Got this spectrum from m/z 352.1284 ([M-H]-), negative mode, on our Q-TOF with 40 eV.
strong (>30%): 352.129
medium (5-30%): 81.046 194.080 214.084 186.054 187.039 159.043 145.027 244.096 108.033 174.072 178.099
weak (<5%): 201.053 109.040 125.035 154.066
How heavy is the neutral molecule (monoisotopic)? 353.1351. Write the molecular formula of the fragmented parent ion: C17H17F3N3O2-. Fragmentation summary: 244.096 C12H13F3NO-, 214.084 C11H11F3N-, 187.039 C9H6F3O-, 186.054 C9H7F3N-, 159.043 C8H6F3-, 145.027 C7H4F3-, 108.033 C5H4N2O-, 81.046 C4H5N2-. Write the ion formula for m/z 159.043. C8H6F3-. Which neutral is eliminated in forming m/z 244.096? C5H4N2O. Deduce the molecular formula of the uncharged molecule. C17H18F3N3O2. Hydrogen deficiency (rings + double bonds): 9. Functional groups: amide, benzene ring, morpholine, pyrazole, trifluoromethyl. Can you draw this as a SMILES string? Cc1[nH]ncc1C(=O)N1CC(c2cccc(C(F)(F)F)c2)OCC1C.
